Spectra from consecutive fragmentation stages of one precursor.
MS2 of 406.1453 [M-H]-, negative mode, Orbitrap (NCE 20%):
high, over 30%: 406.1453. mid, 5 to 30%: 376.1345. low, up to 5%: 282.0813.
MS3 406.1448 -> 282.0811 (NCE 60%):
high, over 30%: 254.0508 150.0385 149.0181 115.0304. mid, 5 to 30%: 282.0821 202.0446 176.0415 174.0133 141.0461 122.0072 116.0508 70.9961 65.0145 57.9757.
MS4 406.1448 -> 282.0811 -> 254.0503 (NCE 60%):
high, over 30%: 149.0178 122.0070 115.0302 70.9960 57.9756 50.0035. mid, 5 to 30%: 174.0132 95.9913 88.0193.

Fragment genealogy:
C20H20N7OS- -(C6H8N2O)-> C14H12N5S- -(C2H4)-> C12H8N5S-
Q: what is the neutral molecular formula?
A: C20H21N7OS
Q: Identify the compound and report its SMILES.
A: Cn1cc(C(CO)Nc2nc(-c3cnccn3)nc3sc4c(c23)CCCC4)cn1
